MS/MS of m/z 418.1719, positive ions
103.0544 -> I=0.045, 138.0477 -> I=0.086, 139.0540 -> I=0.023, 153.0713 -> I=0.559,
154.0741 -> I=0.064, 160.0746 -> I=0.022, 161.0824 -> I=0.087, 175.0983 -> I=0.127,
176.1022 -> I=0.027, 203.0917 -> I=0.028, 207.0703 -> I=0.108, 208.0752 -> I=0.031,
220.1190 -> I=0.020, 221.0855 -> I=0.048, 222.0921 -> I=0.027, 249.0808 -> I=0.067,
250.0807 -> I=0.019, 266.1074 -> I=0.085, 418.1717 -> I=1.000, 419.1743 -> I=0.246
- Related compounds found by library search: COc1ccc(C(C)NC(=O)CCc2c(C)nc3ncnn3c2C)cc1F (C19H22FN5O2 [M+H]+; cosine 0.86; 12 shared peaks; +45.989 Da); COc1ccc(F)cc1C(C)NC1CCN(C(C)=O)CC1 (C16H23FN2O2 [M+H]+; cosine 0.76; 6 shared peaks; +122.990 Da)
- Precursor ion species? [M+H]+
- Neutral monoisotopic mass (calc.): 417.1635
- Identify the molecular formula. C20H24FN5O2S
- Any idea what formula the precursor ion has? C20H25FN5O2S+
- Product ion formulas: 207.0703 C9H11N4S+; 175.0983 C9H11N4+; 153.0713 C9H10FO+
- Canonical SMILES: COc1ccc(C(C)NC(=O)CCc2c(C)nc3nc(SC)nn3c2C)cc1F
- Instrument: Bruker timsTOF Pro 2
- CE: 20/40/60 eV combined
- CCS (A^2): 183.7
